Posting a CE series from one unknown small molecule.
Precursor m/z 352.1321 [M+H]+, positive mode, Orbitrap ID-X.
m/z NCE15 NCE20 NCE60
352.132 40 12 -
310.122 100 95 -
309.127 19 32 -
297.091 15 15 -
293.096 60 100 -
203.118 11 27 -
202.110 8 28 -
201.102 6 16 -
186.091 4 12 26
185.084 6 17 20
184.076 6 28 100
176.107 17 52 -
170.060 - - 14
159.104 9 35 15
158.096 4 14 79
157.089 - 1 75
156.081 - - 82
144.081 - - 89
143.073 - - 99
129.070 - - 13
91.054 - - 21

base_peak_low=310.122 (C14H20N3O3S+); base_peak_high=184.076 (C12H10NO+)
{"formula": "C16H21N3O4S", "smiles": "n1oc(NC(C)=O)c(-c2ccc(C)c(S(=O)(=O)NCC)c2)c1CC", "name": "N-{3-ETHYL-4-[3-(ETHYLSULFAMOYL)-4-METHYLPHENYL]-1,2-OXAZOL-5-YL}ACETAMIDE"}
